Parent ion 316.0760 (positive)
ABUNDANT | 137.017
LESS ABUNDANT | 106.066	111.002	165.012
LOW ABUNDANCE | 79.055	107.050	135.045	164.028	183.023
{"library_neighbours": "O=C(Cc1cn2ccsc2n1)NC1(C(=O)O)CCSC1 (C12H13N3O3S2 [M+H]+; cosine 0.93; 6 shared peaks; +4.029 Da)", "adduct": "[M+H]+", "formula": "C15H13N3O3S", "smiles": "O=C(Cc1cn2ccsc2n1)NC(C(=O)O)c1ccccc1", "instrument": "Bruker timsTOF Pro 2", "collision_energy": "40 eV", "ccs": "175.3"}
